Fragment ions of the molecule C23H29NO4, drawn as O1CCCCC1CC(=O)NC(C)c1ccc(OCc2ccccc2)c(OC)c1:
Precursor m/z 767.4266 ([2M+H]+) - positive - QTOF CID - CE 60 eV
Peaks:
- 85.065:50 <C5H9O+>
- 91.055:999 <C7H7+>
- 144.102:68 <C7H14NO2+>
- 149.060:36 <C9H9O2+>
- 209.096:68 <C15H13O+>
- 241.121:345 <C16H17O2+>
Collision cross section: 279.4
